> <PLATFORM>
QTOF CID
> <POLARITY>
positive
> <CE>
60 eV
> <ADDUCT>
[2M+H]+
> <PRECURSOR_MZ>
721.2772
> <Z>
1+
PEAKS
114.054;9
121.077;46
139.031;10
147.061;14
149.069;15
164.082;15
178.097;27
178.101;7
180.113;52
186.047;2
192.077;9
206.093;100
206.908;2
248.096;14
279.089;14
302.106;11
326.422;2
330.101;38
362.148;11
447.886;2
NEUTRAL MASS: 360.1353
FORMULA: C18H21ClN4O2
FRAGMENTS: 330.101 C17H17ClN3O2+; 302.106 C16H17ClN3O+; 248.096 C13H15ClN3+; 180.113 C9H14N3O+; 178.097 C9H12N3O+; 164.082 C8H10N3O+; 149.069 C8H9N2O+; 121.077 C7H9N2+
SMILES: CN1C(=O)CC(C(=O)NCCc2cccc(Cl)c2)C1c1cnn(C)c1
